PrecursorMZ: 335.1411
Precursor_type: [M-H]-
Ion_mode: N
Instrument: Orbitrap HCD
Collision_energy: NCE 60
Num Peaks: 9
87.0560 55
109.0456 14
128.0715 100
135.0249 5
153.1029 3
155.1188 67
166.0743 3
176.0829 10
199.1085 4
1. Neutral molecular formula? C17H21FN2O4
2. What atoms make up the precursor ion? C17H20FN2O4-
3. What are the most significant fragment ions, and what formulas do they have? 155.1188 C8H15N2O-; 128.0715 C6H10NO2-; 87.0560 C3H7N2O-
4. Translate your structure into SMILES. CN(CC(=O)N1CCCC(C(=O)O)C1)C(=O)Cc1ccccc1F
